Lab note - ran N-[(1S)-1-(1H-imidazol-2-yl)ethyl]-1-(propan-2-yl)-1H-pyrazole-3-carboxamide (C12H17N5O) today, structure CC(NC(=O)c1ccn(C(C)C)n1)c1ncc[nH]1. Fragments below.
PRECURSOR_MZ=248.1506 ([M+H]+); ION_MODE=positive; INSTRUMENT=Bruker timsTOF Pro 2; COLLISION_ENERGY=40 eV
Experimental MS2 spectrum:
95.061 (int. 100) (C5H7N2+)
95.024 (int. 96) (C4H3N2O+)
137.072 (int. 77) (C7H9N2O+)
CCS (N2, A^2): 161.1
